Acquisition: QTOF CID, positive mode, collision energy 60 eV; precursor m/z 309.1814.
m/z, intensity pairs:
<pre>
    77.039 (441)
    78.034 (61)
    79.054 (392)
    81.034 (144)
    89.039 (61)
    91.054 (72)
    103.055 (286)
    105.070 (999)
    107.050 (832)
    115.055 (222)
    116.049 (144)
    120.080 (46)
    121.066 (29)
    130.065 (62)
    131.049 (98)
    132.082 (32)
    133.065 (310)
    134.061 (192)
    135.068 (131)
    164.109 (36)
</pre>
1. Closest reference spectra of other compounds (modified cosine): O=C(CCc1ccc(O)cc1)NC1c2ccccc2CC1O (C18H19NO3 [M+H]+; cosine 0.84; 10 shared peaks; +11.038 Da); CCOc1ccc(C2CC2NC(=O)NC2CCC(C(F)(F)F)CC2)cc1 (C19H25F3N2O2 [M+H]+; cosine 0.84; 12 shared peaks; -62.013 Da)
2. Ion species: [M+H]+
3. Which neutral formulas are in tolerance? C16H24N2O4 (+1.7 ppm), C13H25FN2O5 (-2.0 ppm), C9H21F5N6 (-2.1 ppm), C16H25ClN4 (-8.6 ppm), C13H28N2O4S (-9.3 ppm); 22 CHNOPSFCl formulas within 10 ppm
4. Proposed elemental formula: C16H24N2O4
5. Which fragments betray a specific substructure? 91.054 = benzyl/tropylium; 77.039 = phenyl
6. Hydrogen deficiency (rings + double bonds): 6
7. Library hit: 1-[(1R,2S)-2-(4-ethoxyphenyl)cyclopropyl]-3-[(2S)-1-hydroxy-3-methoxypropan-2-yl]urea
8. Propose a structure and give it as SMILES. CCOc1ccc(C2CC2NC(=O)NC(CO)COC)cc1
